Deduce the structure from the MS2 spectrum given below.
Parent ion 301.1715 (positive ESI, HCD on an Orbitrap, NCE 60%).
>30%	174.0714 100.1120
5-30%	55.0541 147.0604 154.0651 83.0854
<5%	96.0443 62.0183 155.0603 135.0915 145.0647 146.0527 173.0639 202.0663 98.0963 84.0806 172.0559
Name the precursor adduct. [M+H]+. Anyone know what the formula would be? C18H21FN2O. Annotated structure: CC1CCCN(C(=O)Cc2cccn2-c2ccc(F)cc2)C1. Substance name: 2-[1-(4-FLUOROPHENYL)-1H-PYRROL-2-YL]-1-(3-METHYLPIPERIDIN-1-YL)ETHAN-1-ONE.
